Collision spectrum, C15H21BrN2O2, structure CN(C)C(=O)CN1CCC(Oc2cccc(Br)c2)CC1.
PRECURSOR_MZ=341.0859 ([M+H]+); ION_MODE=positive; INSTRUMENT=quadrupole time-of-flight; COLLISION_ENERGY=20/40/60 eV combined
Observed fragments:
strong (>30%): 341.086 [C15H22BrN2O2+] 268.033 [C12H15BrNO+] 96.081 [C6H10N+]
medium (5-30%): 146.073 [C10H10O+] 131.050 [C9H7O+]
CCS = 178.7
